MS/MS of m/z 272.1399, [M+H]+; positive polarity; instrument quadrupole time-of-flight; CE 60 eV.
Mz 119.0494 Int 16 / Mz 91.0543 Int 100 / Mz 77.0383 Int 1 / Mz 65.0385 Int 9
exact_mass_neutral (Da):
271.1321
Possible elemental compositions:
C15H17N3O2 (+2.0 ppm), C12H18FN3O3 (-2.2 ppm), C10H17F4N3O (+6.8 ppm), C7H22ClN7S (-7.3 ppm); 18 CHNOPSFCl formulas within 10 ppm
Which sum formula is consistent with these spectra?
C15H17N3O2
What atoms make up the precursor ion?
C15H18N3O2+
Formula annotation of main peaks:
119.0494 C8H7O+; 91.0543 C7H7+; 65.0385 C5H5+
Proposed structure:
Cc1ccc(C(=O)N2CCCCC2c2ncon2)cc1
